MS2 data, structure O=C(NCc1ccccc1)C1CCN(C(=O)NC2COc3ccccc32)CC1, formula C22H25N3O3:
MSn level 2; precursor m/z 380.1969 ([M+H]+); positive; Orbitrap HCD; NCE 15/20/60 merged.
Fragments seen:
(56.049 : 5) (67.054 : 2) (84.080 : 30) (91.054 : 68) (94.065 : 3)
(112.076 : 100) (119.049 : 8) (202.123 : 3) (245.129 : 26) (262.155 : 39)
(263.139 : 24)
